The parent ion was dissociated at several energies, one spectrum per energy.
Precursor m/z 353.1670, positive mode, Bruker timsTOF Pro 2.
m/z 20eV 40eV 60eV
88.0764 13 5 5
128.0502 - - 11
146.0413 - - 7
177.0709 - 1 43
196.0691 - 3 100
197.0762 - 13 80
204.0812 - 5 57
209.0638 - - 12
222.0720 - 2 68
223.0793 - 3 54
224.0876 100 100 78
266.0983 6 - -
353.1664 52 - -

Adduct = [M+H]+
Fragments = 224.0876 C15H11FN+, 223.0793 C15H10FN+, 222.0720 C15H9FN+, 209.0638 C14H8FN+, 204.0812 C15H10N+, 88.0764 C4H10NO+
Formula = C21H21FN2O2
Smiles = c1cc(F)cc2c(CCC(=O)N3CC(CO)C3)c(-c3ccccc3)[nH]c12
